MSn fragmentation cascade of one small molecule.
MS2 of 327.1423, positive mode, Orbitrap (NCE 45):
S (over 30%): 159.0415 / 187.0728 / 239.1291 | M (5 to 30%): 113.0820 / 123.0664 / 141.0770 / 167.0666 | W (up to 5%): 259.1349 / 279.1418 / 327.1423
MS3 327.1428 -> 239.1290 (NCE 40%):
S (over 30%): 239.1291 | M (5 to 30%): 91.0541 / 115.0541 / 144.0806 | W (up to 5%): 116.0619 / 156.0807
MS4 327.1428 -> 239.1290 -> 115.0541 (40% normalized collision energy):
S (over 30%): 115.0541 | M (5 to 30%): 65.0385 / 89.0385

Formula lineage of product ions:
C15H18F3N4O+ -(CH3F3O)-> C14H15N4+ -(C5H8N4)-> C9H7+
ADDUCT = [M+H]+
FORMULA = C15H17F3N4O
SMILES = Cc1nc(NC(=O)C(C)(C)c2cccc(C(F)(F)F)c2)nn1C
